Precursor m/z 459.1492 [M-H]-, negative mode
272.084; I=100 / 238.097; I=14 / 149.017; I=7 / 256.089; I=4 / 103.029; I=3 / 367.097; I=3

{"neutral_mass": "460.1569", "candidate_formulas": "C16H28Cl2F2N6O3 (-0.7 ppm), C25H24N4O3S (-0.9 ppm), C15H19F3N10O4 (+4.8 ppm); 145 CHNOPSFCl formulas within 5 ppm", "formula": "C25H24N4O3S", "smiles": "COc1ccc(N2C(=O)C(CC(=O)Nc3cccc(C)c3)N(Cc3ccncc3)C2=S)cc1", "name": "2-[1-(4-methoxyphenyl)-5-oxo-3-(4-pyridinylmethyl)-2-thioxo-4-imidazolidinyl]-N-(3-methylphenyl)acetamide", "instrument": "Orbitrap ID-X", "collision_energy": "NCE 20%"}
